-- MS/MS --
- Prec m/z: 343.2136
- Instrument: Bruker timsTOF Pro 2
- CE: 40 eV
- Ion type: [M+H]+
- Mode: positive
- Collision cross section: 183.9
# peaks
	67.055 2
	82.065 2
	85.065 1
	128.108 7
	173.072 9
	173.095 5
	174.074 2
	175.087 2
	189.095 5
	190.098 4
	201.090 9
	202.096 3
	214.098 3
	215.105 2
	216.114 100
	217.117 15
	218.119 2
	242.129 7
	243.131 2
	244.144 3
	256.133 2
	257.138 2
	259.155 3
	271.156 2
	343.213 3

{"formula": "C19H26N4O2", "smiles": "COc1ccc2nc(N3CCN(C4CCOCC4)CC3)c(C)nc2c1", "name": "6-methoxy-3-methyl-2-[4-(oxan-4-yl)piperazin-1-yl]quinoxaline"}
